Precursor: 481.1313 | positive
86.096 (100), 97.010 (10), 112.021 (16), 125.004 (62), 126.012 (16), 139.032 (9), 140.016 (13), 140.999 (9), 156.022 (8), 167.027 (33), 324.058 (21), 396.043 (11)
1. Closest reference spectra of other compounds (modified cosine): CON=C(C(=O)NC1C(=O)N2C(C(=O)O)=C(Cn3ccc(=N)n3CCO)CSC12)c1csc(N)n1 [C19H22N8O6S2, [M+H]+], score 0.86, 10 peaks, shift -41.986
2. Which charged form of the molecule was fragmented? [M]+
3. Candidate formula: C19H25N6O5S2+
4. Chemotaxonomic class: Lactams / Beta lactams
5. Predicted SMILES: CON=C(C(=O)NC1C(=O)N2C(C(=O)O)=C(C[N+]3(C)CCCC3)CSC12)c1csc(N)n1
6. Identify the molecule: cefepime
7. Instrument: Orbitrap ID-X, MSn scans merged into one pseudo-MS2
8. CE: NCE 15/20/40/60 merged
